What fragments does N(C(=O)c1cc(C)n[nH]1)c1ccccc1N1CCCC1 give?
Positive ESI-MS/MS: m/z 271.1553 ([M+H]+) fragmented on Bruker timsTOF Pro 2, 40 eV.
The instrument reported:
**Dominant, >30%** 95.0613 / 109.0404
**Intermediate, 5-30%** 119.0610 / 132.0701 / 161.1079 / 163.1234 / 225.1138 / 253.1457
**Minor, <5%** 111.0561 / 157.0768 / 159.0923 / 211.0984
Collision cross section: 163.0
